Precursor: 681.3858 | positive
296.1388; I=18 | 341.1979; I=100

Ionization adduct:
[2M+H]+
Determine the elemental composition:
C19H24N4O2
What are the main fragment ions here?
341.1979 C19H25N4O2+, 296.1388 C17H18N3O2+
Functional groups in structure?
amide, benzene ring, pyrrolidine, imidazole
2D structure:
Cc1cccc(-c2nc(C(=O)N3CCCC3C(=O)N(C)C)c(C)[nH]2)c1
MS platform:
Bruker timsTOF Pro 2
Which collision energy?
20 eV
Collision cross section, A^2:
249.7
